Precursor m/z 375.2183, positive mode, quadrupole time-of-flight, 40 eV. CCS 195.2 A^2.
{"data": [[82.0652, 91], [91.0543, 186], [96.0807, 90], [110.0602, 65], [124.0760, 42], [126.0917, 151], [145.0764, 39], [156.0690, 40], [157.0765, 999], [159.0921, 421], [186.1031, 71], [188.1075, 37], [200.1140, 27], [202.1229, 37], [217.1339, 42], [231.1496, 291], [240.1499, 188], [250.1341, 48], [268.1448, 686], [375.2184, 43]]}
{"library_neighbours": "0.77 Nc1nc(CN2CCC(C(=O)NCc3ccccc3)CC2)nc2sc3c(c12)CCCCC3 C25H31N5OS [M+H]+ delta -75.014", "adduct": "[M+H]+", "candidate_formulas": "C23H26N4O (+1.0 ppm), C19H31FO6 (+1.5 ppm), C16H23FN10 (+5.1 ppm), C15H27FN6O4 (+8.7 ppm), C12H32Cl2N8O (+9.1 ppm); 52 CHNOPSFCl formulas within 10 ppm", "formula": "C23H26N4O", "precursor_ion": "C23H27N4O+", "diagnostic_ions": "91.0543 = benzyl/tropylium", "smiles": "Cc1nc2ccccc2nc1CN1CCC(C(=O)NCc2ccccc2)CC1", "name": "N-benzyl-1-[(3-methylquinoxalin-2-yl)methyl]piperidine-4-carboxamide"}
